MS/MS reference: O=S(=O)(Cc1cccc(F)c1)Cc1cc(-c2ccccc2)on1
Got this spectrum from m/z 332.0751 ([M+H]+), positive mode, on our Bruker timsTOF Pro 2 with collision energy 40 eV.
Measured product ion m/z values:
**big peaks, over 30%** 109.045 [C7H6F+]
**mid-size peaks, 5 to 30%** 248.088, 266.098, 105.034, 162.072, 238.103, 83.030
**small peaks, up to 5%** 161.064, 130.066 [C9H8N+], 131.050, 160.056, 224.088, 133.046, 122.053, 77.039, 190.067
Collision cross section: 169.5
